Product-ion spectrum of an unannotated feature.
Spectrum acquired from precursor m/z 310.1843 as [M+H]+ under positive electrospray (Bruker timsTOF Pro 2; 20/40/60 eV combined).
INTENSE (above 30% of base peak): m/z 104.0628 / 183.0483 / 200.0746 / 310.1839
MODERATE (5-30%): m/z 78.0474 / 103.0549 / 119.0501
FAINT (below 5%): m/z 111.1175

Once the [M+H]+ adduct is accounted for, M = 310.1843 - 1.0073 = 309.1770 Da.
Mass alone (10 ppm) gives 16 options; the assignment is C17H27NO2S, error +2.5 ppm, RDBE 5.
Fragment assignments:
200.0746 C9H14NO2S+, loss of C8H14
183.0483 C9H11O2S+, loss of C8H17N
111.1175 C8H15+, loss of C9H13NO2S
104.0628 C8H8+, loss of C9H20NO2S
103.0549 C8H7+, loss of C9H21NO2S
78.0474 C6H6+, loss of C11H22NO2S
Substructures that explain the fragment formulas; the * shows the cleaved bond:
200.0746 *NCc1cccc(CS(C)(=O)=O)c1
183.0483 *Cc1cccc(CS(C)(=O)=O)c1
111.1175 *C1CC(C)(C)CC1C
104.0628 *Cc1cccc(C*)c1
Final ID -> CC1CC(C)(C)CC1NCc1cccc(CS(C)(=O)=O)c1 | C17H27NO2S
